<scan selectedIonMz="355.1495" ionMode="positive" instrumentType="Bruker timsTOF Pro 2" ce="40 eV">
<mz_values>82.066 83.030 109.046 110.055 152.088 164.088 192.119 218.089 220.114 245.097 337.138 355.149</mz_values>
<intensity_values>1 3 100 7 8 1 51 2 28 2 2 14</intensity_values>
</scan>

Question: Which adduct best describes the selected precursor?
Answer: [M+H]+
Question: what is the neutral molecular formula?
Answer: C17H23FN2O3S
Question: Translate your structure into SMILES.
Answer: O=C(NC1CCS(=O)(=O)C1)C1CCCN(Cc2cccc(F)c2)C1
